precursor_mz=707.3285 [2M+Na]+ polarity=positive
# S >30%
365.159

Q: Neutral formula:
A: C18H22N4O3
Q: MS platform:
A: Bruker timsTOF Pro 2
Q: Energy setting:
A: 20 eV
Q: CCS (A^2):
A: 267.9
